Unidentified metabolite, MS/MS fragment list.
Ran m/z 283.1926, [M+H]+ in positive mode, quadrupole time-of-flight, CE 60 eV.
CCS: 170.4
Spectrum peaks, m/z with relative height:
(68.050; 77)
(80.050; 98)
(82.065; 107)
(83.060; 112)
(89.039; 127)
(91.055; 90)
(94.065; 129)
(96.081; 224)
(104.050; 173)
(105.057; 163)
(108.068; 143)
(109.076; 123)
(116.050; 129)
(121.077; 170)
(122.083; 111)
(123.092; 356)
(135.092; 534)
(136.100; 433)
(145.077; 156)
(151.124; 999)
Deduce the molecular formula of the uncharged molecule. C17H22N4. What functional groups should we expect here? aniline nitrogen; nitrile; benzene ring; pyrazole. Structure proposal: CCc1nn(C)c(CC)c1CNc1ccc(CC#N)cc1. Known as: 2-(4-{[(3,5-diethyl-1-methyl-1H-pyrazol-4-yl)methyl]amino}phenyl)acetonitrile.
